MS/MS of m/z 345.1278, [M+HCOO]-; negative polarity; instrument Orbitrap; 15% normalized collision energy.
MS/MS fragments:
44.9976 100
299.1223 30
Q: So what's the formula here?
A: C17H20N2OS
Q: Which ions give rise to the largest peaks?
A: 299.1223 C17H19N2OS-
Q: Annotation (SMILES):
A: Cc1nc(-c2cccc(NC(=O)C3CCCCC3)c2)cs1
